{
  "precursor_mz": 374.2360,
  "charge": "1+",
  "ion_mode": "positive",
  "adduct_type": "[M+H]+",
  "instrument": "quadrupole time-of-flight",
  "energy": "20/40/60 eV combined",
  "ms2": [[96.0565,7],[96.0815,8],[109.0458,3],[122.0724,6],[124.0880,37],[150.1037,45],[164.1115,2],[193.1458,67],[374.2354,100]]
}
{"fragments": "96.0815 C6H10N+", "diagnostic_ions": "109.0458 = fluorobenzyl", "formula": "C20H28FN5O", "groups": "amide, tertiary amine, benzene ring, piperidine, aryl fluoride", "smiles": "CCN(Cc1cccc(F)c1)C(=O)CN1CCCC(c2nncn2CC)C1", "name": "N-ethyl-2-[3-(4-ethyl-4H-1,2,4-triazol-3-yl)piperidin-1-yl]-N-[(3-fluorophenyl)methyl]acetamide"}
